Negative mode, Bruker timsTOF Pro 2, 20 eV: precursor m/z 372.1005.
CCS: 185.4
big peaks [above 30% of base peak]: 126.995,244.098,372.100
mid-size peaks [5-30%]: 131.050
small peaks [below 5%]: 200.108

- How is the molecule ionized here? [M-H]-
- What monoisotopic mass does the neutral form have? 373.1081
- What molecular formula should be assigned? C20H20ClNO4
- What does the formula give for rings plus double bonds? 11
- Best-matching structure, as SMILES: O=C(O)c1ccccc1CCC(=O)N1CCC(Oc2ccccc2Cl)C1
- Chemical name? 2-{3-[3-(2-chlorophenoxy)pyrrolidin-1-yl]-3-oxopropyl}benzoic acid
